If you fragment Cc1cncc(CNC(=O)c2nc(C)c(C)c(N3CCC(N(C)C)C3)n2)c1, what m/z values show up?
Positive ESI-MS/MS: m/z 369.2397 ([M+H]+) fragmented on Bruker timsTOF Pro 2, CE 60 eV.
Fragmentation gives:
30-100%: 106.0657 [C7H8N+]	189.1142 [C10H13N4+]	203.1299 [C11H15N4+]
5-30%: 148.0879 [C8H10N3+]	77.0390 [C6H5+]	79.0549 [C6H7+]	150.1040 [C8H12N3+]	149.0716 [C8H9N2O+]	204.1373	162.1033 [C9H12N3+]	121.0761 [C7H9N2+]	174.1032 [C10H12N3+]	157.0771 [C10H9N2+]	172.0881 [C10H10N3+]	175.0989 [C9H11N4+]	147.0926 [C9H11N2+]	134.0726 [C7H8N3+]	133.0763 [C8H9N2+]	176.1187 [C10H14N3+]	146.0729 [C8H8N3+]
CCS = 197.9
